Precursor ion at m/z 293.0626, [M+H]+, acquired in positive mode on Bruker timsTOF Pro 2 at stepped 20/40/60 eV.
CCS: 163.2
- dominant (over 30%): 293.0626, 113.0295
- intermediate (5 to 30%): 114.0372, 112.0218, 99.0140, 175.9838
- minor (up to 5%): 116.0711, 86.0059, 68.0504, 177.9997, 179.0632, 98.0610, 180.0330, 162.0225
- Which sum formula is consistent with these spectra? C10H16N2O4S2
- Assigned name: rac-(3R,4R)-1-[(2-ethyl-1,3-thiazol-5-yl)sulfonyl]-4-methoxypyrrolidin-3-ol
- SMILES: CCc1ncc(S(=O)(=O)N2CC(O)C(OC)C2)s1
